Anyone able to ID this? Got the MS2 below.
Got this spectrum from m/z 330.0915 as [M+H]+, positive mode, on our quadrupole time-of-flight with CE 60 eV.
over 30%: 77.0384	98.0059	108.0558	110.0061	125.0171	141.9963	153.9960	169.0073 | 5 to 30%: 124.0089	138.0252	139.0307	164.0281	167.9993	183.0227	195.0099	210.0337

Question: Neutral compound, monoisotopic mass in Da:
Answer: 329.0834
Question: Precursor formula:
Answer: C16H16N3O3S+
Question: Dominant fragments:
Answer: 164.0281 C7H6N3S+, 153.9960 C6H4NO2S+, 141.9963 C5H4NO2S+, 110.0061 C5H4NS+, 98.0059 C4H4NS+, 77.0384 C6H5+
Question: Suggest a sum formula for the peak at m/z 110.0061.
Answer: C5H4NS+
Question: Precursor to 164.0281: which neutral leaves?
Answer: C9H10O3
Question: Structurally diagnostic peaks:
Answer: 77.0384 = phenyl
Question: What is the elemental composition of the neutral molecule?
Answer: C16H15N3O3S
Question: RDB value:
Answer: 11
Question: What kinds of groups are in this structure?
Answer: ester; benzene ring; pyrazole; thiazole
Question: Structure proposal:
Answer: Cn1cc(-c2ncc(C(=O)OCCOc3ccccc3)s2)cn1
